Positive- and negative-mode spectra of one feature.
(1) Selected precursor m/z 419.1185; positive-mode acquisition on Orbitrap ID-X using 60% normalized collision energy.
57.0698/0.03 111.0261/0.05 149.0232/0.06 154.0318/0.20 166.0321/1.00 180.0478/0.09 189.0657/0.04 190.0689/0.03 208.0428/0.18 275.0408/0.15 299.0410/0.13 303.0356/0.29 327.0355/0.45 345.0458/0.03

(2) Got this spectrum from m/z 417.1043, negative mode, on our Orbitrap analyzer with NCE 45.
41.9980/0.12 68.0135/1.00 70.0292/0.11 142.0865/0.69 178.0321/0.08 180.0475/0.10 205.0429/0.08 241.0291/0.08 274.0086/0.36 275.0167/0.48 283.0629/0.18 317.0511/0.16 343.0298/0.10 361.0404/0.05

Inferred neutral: 418.1112 from 419.1185 as [M+H]+, 418.1116 from 417.1043 as [M-H]-
What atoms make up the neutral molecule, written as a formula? C21H23ClN2O3S
Exercise: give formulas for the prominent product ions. from the [M+H]+ precursor, 327.0355 C17H12ClN2OS+; 303.0356 C15H12ClN2OS+; 208.0428 C10H10NO2S+; 166.0321 C8H8NOS+; 154.0318 C7H8NOS+
Structure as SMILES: Cc1sc2c(c1C)C(c1ccc(Cl)cc1)=NC(CC(=O)OC(C)(C)C)C(=O)N2
